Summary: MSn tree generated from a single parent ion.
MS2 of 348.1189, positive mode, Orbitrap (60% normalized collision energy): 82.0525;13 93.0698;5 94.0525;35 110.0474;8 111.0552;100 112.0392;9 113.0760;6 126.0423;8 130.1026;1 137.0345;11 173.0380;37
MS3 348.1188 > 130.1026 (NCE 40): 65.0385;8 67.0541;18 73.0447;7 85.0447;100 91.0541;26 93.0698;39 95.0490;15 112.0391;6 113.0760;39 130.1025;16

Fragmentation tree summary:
C14H20F2N3O3S+ -(C7H7FN2O3S)-> C7H13FN+
Selected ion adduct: [M+H]+. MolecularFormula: C14H19F2N3O3S. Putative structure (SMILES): CS(=O)(=O)c1ccnc(NC(=O)NCCC2CCC(F)(F)C2)c1.
